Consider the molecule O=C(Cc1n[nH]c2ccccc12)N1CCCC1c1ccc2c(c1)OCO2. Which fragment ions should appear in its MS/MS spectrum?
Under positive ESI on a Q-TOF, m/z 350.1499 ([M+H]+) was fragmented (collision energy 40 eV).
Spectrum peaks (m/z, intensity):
# m/z (Th)	rel. int.
70.065	6
91.054	4
115.054	10
117.070	100
127.054	4
131.061	66
145.065	33
159.056	23
175.075	22
Collision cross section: 180.5
